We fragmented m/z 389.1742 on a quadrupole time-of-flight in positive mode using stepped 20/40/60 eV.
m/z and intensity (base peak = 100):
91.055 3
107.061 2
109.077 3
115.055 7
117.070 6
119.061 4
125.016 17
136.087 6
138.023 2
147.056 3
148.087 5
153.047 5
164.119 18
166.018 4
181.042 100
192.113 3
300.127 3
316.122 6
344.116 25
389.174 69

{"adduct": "[M+H]+", "formula": "C20H25ClN4O2", "smiles": "CC(C)c1ccc(C(=O)N2CCc3c(cnn3C)C2C(=O)N(C)C)cc1Cl"}
